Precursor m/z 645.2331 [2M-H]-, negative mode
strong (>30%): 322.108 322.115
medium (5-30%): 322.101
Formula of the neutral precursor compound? C16H21NO4S. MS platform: Bruker timsTOF Pro 2. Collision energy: stepped 20/40/60 eV. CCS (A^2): 247.4.
